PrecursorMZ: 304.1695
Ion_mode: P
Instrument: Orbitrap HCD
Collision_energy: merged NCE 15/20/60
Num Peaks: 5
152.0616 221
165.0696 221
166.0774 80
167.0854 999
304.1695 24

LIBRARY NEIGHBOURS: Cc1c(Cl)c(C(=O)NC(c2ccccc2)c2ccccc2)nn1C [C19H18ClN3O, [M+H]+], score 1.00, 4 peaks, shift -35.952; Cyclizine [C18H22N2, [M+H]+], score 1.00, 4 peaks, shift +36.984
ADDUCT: [M+H]+
CANDIDATE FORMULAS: C13H22F5NO (+0.2 ppm), C21H21NO (-0.3 ppm), C11H19F2N7O (+1.0 ppm), C16H21F4N (+4.0 ppm), C9H24F2N5O2P (-4.4 ppm); 10 CHNOPSFCl formulas within 5 ppm
FORMULA: C21H21NO
SMILES: COc1ccccc1CNC(c1ccccc1)c1ccccc1
